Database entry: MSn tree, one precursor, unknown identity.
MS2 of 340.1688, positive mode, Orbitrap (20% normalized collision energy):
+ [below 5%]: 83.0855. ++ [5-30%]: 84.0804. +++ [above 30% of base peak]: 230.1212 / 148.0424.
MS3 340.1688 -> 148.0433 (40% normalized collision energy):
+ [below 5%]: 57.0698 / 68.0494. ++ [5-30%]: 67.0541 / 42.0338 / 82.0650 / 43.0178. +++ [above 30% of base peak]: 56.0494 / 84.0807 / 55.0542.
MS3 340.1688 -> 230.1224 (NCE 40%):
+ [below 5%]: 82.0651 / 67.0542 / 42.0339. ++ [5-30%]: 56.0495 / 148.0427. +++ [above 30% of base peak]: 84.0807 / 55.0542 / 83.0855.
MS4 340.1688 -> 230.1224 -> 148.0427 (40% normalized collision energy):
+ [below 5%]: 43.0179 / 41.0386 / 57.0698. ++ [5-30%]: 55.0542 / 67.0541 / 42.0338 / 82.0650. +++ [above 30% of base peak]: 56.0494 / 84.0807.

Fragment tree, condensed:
C16H26N3O3S+ -(C11H16N2O)-> C5H10NO2S+
C16H26N3O3S+ -(C5H6N2O)-> C11H20NO2S+ -(C6H10)-> C5H10NO2S+
{"adduct": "[M+H]+", "formula": "C16H25N3O3S", "smiles": "c1(OC2CCCN(S(=O)(=O)C3CCCCC3)C2)ccc(C)nn1"}
